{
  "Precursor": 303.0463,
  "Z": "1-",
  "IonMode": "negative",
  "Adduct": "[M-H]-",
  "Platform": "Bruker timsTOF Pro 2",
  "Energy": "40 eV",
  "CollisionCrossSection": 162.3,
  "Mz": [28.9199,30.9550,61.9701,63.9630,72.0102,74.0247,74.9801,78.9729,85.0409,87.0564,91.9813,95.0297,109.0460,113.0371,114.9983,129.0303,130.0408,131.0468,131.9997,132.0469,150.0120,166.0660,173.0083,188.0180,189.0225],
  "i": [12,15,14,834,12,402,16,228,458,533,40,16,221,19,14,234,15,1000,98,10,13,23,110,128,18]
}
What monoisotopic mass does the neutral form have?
304.0529
Parent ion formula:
C11H12FN2O5S-
Assigned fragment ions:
131.0468 C4H7N2O3-, 87.0564 C3H7N2O-, 85.0409 C3H5N2O-, 74.0247 C2H4NO2-, 63.9630 O2S-
Which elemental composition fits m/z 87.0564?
C3H7N2O-
From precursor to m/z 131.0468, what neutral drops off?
C7H5FO2S
Telltale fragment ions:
74.0247 = glycinate
Formula:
C11H13FN2O5S
Count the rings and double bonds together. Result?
6
Which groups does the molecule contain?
carboxylic acid; amide; sulfonamide; benzene ring; aryl fluoride
Assigned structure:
O=C(O)CNC(=O)CNS(=O)(=O)Cc1ccc(F)cc1
So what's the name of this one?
2-{2-[(4-fluorophenyl)methanesulfonamido]acetamido}acetic acid
